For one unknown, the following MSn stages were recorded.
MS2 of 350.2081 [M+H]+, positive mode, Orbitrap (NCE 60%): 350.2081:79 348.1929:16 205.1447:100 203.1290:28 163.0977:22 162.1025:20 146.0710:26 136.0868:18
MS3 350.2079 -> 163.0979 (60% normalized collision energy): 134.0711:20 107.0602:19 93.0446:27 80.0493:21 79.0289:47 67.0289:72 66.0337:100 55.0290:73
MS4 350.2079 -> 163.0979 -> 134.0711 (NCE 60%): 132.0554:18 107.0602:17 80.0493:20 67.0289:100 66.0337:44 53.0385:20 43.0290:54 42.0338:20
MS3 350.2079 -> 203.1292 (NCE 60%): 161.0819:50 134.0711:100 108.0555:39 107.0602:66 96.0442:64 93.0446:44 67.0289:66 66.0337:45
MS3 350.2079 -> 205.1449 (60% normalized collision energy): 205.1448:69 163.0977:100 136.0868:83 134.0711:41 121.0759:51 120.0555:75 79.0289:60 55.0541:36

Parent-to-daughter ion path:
C19H24N7+ -(C11H13N3)-> C8H11N4+ -(CH3N)-> C7H8N3+
C19H24N7+ -(C8H9N3)-> C11H15N4+
C19H24N7+ -(C8H7N3)-> C11H17N4+
FORMULA	C19H23N7
SMILES	Cc1cc(N2CCN(c3cnccc3C#N)CC2)nc(N2CCCC2)n1
NAME	3-{4-[6-methyl-2-(pyrrolidin-1-yl)pyrimidin-4-yl]piperazin-1-yl}pyridine-4-carbonitrile
